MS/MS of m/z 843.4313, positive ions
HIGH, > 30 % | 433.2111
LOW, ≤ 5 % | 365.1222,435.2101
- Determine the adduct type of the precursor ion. [2M+Na]+
- Exact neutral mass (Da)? 410.2206
- Chemical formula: C24H30N2O4
- Degrees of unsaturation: 11
- Instrument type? Bruker timsTOF Pro 2
- Energy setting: 20/40/60 eV combined
- Collision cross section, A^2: 279.7
